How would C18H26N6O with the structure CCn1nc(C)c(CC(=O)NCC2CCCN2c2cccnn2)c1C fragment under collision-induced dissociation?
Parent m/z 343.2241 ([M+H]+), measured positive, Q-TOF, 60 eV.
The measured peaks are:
109.076 100 C6H9N2+
162.103 59 C9H12N3+
137.108 53 C8H13N2+
108.056 24 C5H6N3+
120.056 22 C6H6N3+
134.072 14 C7H8N3+
81.046 7 C4H5N2+
68.050 6 C4H6N+
96.056 3 C4H6N3+
107.062 3 C6H7N2+
133.064 3
82.066 2 C5H8N+
